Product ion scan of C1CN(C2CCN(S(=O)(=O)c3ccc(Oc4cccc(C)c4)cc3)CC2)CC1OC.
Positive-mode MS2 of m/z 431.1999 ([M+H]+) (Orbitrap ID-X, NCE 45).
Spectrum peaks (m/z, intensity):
330.1162 / 2% C18H20NO3S+; 276.0692 / 2% C14H14NO3S+; 247.0422 / 100% C13H11O3S+; 211.0867 / 41%; 201.0911 / 6%; 199.0754 / 20%; 183.0808 / 2% C13H11O+; 168.0572 / 2% C12H8O+; 155.0855 / 10% C12H11+; 110.0964 / 3% C7H12N+;
102.0912 / 9% C5H12NO+; 82.0650 / 12% C5H8N+; 70.0650 / 7% C4H8N+
